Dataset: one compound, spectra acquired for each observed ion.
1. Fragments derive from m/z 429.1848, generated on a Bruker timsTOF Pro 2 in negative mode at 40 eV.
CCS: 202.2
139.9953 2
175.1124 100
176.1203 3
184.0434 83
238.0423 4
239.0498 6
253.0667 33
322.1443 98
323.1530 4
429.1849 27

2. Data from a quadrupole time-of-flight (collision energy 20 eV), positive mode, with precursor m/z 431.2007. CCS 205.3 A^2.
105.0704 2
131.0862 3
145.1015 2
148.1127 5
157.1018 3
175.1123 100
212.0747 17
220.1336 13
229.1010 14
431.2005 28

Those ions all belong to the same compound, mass 430.1921 from 429.1848 as [M-H]-, 430.1934 from 431.2007 as [M+H]+.
formula: C23H30N2O4S
fragments: from the [M+H]+ precursor, 220.1336 C13H18NO2+; 212.0747 C10H14NO2S+; 175.1123 C12H15O+; 157.1018 C12H13+; 148.1127 C10H14N+
smiles: S(=O)(=O)(c1ccc(C(C)NC(=O)C2(c3ccc(C)cc3)CCOCC2)cc1)N(C)C
